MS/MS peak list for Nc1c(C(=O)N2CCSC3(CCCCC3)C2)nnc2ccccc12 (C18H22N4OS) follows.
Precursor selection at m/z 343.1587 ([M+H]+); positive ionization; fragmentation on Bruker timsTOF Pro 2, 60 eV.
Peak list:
big peaks [> 30 %]: [117.0453]
mid-size peaks [5–30 %]: [89.0389 90.0342 116.0500 144.0560 [C8H6N3+] 171.0675 [C9H7N4+] 172.0509 [C9H6N3O+]]
small peaks [≤ 5 %]: [95.0858 [C7H11+]]
Collision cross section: 184.4
